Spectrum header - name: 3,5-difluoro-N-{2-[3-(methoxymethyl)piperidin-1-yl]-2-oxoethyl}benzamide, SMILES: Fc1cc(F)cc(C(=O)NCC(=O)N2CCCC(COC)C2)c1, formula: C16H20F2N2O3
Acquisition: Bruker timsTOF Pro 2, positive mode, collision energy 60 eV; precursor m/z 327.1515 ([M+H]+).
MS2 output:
HIGH, > 30 %: 141.015 [C7H3F2O+] / 113.020 [C6H3F2+]
MID, 5–30 %: 98.097 [C6H12N+]
LOW, ≤ 5 %: 130.123 [C7H16NO+]
CCS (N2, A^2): 173.7
